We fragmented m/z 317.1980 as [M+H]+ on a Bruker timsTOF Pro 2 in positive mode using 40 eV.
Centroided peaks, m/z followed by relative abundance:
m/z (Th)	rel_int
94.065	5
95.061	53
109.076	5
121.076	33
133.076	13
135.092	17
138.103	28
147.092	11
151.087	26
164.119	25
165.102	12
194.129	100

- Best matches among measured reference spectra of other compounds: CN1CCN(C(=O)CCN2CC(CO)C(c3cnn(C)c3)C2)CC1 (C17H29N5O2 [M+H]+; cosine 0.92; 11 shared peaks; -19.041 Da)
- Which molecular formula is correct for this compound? C17H24N4O2
- What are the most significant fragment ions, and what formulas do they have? 194.129 C10H16N3O+, 151.087 C8H11N2O+, 138.103 C7H12N3+, 121.076 C7H9N2+, 95.061 C5H7N2+
- Propose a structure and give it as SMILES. Cn1cc(C2CN(Cc3noc4c3CCCC4)CC2CO)cn1
